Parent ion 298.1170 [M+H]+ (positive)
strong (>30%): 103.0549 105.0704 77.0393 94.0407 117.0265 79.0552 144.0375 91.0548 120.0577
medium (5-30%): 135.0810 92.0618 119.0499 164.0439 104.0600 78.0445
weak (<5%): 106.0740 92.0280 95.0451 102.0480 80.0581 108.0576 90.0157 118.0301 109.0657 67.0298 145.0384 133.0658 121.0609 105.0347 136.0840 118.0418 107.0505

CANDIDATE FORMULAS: C10H20ClN3O5 (+1.9 ppm), C14H14F3N3O (+2.8 ppm), C13H19ClF3NO (-3.4 ppm), C8H16FN5O6 (+4.2 ppm); 33 CHNOPSFCl formulas within 10 ppm
FORMULA: C14H14F3N3O
RDBE: 8
GROUPS: methoxy, benzene ring, pyrimidine, trifluoromethyl
SMILES: COc1cccc(C(C)Nc2nccc(C(F)(F)F)n2)c1
INSTRUMENT: Bruker timsTOF Pro 2
COLLISION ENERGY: 60 eV
CCS: 163.9
